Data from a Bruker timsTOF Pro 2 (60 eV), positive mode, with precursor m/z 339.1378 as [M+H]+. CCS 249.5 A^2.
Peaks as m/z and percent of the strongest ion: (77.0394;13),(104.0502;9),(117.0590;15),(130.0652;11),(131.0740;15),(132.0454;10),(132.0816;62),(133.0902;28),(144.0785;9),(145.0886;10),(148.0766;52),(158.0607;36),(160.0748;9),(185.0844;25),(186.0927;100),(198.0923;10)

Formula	C16H22N2O4S
Smiles	CN(C)S(=O)(=O)c1ccc2c(c1)CCCN2C(=O)C1CCOC1
